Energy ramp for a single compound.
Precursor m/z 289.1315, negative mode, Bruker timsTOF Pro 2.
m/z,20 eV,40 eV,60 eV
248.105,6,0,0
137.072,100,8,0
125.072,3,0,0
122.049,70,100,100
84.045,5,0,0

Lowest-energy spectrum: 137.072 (C7H9N2O-) on top. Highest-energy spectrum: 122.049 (C6H6N2O-) on top.
Adduct	[M-H]-
Formula	C14H18N4O3
Smiles	CCc1onc(C)c1NC(=O)Nc1cc(C)cnc1OC
